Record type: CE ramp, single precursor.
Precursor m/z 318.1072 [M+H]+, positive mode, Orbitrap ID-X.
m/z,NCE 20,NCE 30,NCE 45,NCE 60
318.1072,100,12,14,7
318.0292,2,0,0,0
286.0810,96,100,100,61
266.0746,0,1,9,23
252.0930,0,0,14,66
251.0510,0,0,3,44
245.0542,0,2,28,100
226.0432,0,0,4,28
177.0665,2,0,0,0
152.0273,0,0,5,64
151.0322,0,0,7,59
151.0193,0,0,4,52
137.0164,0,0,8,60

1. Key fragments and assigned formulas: 286.0810 C15H13FN3S+; 266.0746 C15H12N3S+; 152.0273 C6H6N3S+; 151.0193 C6H5N3S+; 137.0164 C6H5N2S+
2. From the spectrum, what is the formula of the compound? C16H16FN3OS
3. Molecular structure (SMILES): COC(C)(CNc1nc2cnccc2s1)c1ccccc1F
4. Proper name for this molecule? N-[2-(2-fluorophenyl)-2-methoxypropyl]-[1,3]thiazolo[4,5-c]pyridin-2-amine
